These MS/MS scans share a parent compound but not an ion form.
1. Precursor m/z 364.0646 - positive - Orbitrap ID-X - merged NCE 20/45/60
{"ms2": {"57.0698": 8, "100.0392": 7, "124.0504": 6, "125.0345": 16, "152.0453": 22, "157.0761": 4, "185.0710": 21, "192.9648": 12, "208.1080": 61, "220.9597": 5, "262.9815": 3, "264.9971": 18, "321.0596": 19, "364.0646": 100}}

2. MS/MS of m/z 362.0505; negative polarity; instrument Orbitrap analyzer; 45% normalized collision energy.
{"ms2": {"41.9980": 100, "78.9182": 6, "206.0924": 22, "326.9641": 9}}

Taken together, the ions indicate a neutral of 363.0573 from 364.0646 as [M+H]+, 363.0578 from 362.0505 as [M-H]-.
Give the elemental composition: C16H18BrN3O2. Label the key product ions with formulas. from the [M-H]- precursor, 78.9182 Br-, 41.9980 CNO-. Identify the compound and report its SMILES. CC(C)CN1CC2=C(C1=O)C(c1ccc(Br)cc1)NC(=O)N2.
